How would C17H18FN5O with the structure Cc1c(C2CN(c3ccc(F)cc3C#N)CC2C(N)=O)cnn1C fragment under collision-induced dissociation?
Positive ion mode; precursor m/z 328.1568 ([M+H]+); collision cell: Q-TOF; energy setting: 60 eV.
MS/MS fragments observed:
[94.066:29] / [95.030:17] C6H4F+ / [97.077:10] C5H9N2+ / [107.061:13] C6H7N2+ / [109.076:100] C6H9N2+ / [122.041:33] C7H5FN+ / [134.040:11] C8H5FN+ / [135.092:26] C8H11N2+ / [147.035:19] C8H4FN2+ / [148.063:23] / [149.052:41] C8H6FN2+ / [187.067:12] C11H8FN2+
